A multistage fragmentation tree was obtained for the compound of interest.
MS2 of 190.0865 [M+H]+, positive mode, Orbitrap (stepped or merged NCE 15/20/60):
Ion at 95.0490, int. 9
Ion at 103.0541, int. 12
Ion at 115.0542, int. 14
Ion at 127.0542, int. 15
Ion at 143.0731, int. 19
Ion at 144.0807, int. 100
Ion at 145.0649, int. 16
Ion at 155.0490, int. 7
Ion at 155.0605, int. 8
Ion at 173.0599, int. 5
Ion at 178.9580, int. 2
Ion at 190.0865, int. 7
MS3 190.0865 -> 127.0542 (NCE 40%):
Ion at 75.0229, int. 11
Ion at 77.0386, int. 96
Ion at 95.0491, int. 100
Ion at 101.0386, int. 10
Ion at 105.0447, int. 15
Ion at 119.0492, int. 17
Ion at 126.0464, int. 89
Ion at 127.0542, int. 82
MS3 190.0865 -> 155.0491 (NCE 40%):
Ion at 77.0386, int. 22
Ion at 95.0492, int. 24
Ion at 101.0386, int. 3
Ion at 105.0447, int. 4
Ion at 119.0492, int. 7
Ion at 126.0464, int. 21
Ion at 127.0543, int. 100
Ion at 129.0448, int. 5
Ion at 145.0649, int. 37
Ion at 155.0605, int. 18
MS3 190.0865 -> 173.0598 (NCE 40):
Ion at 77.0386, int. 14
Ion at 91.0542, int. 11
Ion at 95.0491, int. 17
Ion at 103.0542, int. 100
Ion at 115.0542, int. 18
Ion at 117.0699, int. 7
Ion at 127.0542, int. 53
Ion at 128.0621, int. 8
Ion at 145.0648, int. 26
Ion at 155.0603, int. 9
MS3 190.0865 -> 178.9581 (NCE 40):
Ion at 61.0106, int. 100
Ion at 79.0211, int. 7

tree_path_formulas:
C11H12NO2+ -(CH5NO2)-> C10H7+
C11H12NO2+ -(H5NO)-> C11H7O+
C11H12NO2+ -(H3N)-> C11H9O2+
Which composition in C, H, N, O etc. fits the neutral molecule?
C11H11NO2
Structure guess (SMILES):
C#Cc1ccc(CC(N)C(=O)O)cc1
